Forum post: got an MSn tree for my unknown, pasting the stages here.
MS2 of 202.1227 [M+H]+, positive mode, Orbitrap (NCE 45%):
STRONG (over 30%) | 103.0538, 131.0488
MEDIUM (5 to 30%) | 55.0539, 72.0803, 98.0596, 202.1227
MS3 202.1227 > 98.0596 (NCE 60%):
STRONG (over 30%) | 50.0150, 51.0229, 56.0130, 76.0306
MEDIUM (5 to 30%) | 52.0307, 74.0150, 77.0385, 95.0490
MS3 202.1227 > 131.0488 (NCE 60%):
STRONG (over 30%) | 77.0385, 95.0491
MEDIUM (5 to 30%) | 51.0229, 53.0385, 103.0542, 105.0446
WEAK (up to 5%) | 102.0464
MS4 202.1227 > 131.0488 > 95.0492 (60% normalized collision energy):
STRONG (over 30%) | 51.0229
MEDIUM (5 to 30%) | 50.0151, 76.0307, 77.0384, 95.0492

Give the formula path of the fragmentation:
C13H16NO+ -(C8H8)-> C5H8NO+
C13H16NO+ -(C4H9N)-> C9H7O+ -(C3)-> C6H7O+
{"formula": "C13H15NO", "np_class": "Alkaloids / Lysine alkaloids / Piperidine alkaloids", "smiles": "O=C(C=Cc1ccccc1)N1CCCC1", "name": "1-Cinnamoylpyrrolidine"}
